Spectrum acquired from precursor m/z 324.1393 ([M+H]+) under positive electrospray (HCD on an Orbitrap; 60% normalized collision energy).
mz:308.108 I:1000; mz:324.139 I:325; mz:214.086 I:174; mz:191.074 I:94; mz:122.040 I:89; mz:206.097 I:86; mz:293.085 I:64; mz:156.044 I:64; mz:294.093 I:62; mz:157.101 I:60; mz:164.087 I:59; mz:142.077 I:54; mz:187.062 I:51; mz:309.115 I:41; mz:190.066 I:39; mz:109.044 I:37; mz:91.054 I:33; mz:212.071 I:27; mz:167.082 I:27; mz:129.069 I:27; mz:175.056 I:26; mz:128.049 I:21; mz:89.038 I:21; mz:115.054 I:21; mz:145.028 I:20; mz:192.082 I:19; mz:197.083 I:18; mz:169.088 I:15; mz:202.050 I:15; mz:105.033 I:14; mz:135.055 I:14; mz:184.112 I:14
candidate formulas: C20H18FNO2 (-0.4 ppm), C11H20F2N5O2P (-0.8 ppm), C10H16F3N7O2 (+0.8 ppm), C15H18F5NO (+3.6 ppm); 21 CHNOPSFCl formulas within 5 ppm
formula: C20H18FNO2
fragments: 308.108 C19H15FNO2+, 293.085 C18H12FNO2+, 214.086 C13H12NO2+, 206.097 C12H13FNO+, 156.044 C10H6NO+
smiles: CC(C)c1cc(O)c(-c2ccccc2)c(=O)n1-c1ccc(F)cc1
